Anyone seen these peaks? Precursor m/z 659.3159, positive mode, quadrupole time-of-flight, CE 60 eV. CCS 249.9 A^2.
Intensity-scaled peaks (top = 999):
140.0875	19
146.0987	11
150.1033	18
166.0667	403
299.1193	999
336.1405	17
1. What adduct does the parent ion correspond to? [2M+H]+
2. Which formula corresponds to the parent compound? C18H20FN3O2
3. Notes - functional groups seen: amide; aniline nitrogen; benzene ring; aryl fluoride
4. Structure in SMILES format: CNC(=O)c1ccc(C)c(NC(=O)c2ccc(N(C)C)c(F)c2)c1
